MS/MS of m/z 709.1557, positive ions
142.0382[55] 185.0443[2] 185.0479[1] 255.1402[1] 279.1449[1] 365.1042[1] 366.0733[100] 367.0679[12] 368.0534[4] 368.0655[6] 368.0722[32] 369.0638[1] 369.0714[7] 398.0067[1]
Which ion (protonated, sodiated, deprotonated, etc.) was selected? [2M+Na]+
Neutral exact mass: 343.0836
MolecularFormula: C16H14ClN5O2
Annotation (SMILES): O=C(NCCNC(=O)c1nccn2ccnc12)c1ccc(Cl)cc1
Instrument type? Bruker timsTOF Pro 2
Which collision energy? 60 eV
CCS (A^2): 251.8
